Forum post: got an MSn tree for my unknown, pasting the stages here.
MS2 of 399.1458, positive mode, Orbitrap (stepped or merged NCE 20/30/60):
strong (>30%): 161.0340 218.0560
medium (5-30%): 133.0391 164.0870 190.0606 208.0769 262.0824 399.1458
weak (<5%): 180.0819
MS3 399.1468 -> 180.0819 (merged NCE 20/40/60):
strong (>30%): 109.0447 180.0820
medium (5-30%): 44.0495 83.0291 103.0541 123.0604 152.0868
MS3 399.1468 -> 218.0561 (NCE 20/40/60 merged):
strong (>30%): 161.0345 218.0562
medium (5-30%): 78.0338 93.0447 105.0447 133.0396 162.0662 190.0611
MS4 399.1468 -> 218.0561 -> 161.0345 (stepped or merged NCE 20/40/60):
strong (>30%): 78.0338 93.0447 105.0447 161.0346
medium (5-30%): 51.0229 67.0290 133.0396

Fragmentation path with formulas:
C20H20FN4O4+ -(C10H9N3O3)-> C10H11FNO+
C20H20FN4O4+ -(C10H12FNO)-> C10H8N3O3+ -(C2H3NO)-> C8H5N2O2+
ADDUCT	[M+H]+
FORMULA	C20H19FN4O4
SMILES	Cn1c(=O)c2cc(C(=O)N3CCOC(c4ccccc4F)C3)cnc2n(C)c1=O
